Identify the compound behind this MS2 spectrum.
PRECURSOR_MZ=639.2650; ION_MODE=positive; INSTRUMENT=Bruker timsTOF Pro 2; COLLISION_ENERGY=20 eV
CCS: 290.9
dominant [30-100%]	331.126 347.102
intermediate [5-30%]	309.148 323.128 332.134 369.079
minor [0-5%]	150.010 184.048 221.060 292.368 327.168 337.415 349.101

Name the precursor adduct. [2M+Na]+
Neutral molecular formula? C15H20N2O5
Any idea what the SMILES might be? COC(=O)Nc1ccc(NC(=O)CC(C)(C)CC(=O)O)cc1
